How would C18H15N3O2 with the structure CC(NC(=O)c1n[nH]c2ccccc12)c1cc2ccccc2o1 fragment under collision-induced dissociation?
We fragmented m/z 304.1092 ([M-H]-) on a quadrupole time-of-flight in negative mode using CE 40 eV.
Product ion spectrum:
[116.027,6]
[117.046,100] "C7H5N2-"
[119.051,24] "C8H7O-"
[160.077,54] "C10H10NO-"
[198.068,25]
CCS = 180.2
